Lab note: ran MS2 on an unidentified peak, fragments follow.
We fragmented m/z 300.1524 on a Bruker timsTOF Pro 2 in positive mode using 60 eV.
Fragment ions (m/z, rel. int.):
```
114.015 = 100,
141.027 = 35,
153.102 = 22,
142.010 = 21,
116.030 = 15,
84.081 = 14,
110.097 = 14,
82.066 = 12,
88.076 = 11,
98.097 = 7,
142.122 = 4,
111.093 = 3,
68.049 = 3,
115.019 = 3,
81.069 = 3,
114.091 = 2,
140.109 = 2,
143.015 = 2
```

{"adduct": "[M+H]+", "precursor_ion": "C14H20F2N3O2+", "fragments": "153.102 C8H13N2O+; 142.010 C6H2F2NO+; 141.027 C6H3F2N2+; 116.030 C5H4F2N+; 114.015 C5H2F2N+", "diagnostic_ions": "84.081 = tetrahydropyridinium (piperidine type)", "formula": "C14H19F2N3O2", "rdbe": "6", "smiles": "COCCN1CCC(NC(=O)c2ncc(F)cc2F)CC1"}
